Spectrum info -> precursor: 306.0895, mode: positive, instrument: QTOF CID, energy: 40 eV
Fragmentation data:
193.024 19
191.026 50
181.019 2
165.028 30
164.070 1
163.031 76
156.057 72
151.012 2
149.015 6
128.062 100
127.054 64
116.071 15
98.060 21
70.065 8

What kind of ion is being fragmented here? [M+H]+. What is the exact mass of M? 305.0819. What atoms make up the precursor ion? C16H17ClNO3+. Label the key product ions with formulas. 191.026 C11H8ClO+; 163.031 C10H8Cl+; 128.062 C10H8+; 127.054 C10H7+; 98.060 C5H8NO+. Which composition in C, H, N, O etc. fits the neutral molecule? C16H16ClNO3. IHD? 9. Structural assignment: O=C(O)C1CCN(C(=O)C2C3Cc4c(Cl)cccc4C32)C1.
